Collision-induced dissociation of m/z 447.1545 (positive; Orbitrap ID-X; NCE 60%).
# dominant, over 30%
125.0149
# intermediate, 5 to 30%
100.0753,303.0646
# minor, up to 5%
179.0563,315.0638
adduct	[M+H]+
neutral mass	446.1469
precursor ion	C20H24ClN6O4+
fragments	303.0646 C14H12ClN4O2+; 125.0149 C7H6Cl+; 100.0753 C5H10NO+
formula	C20H23ClN6O4
smiles	c1(=O)n(Cc2ccc(Cl)cc2)c(=O)c2c(nc(CN3CCOCC3)n2CC(N)=O)n1C
